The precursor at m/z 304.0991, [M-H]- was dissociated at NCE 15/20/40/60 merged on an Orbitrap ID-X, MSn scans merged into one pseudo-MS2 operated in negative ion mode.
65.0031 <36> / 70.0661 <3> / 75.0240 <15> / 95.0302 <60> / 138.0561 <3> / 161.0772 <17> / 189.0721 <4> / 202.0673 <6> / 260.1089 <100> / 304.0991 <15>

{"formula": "C16H16FNO4", "fragments": "260.1089 C15H15FNO2-, 95.0302 C6H4F-, 65.0031 C4HO-", "rdbe": "9", "groups": "carboxylic acid; amide; benzene ring; furan; aryl fluoride", "smiles": "CCN(C(=O)c1cc(C(=O)O)co1)C(C)c1ccc(F)cc1", "name": "5-{ethyl[1-(4-fluorophenyl)ethyl]carbamoyl}furan-3-carboxylic acid"}
